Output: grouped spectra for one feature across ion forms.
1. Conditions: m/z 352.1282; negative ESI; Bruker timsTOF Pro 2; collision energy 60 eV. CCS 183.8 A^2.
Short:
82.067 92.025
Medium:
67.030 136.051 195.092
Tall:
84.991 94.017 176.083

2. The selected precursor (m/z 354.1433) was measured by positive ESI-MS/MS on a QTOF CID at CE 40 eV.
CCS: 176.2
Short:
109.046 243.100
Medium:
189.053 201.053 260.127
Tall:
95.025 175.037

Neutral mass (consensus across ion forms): 353.1355 from 352.1282 as [M-H]-, 353.1360 from 354.1433 as [M+H]+
{"formula": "C17H18F3N3O2", "fragments": "from the [M+H]+ precursor, 260.127 C13H17F3NO+; 243.100 C13H14F3O+; 201.053 C10H8F3O+; 189.053 C9H8F3O+; 175.037 C8H6F3O+", "smiles": "CC1(Cc2ccc(OC(F)(F)F)cc2)CCCN1C(=O)c1cn[nH]c1"}
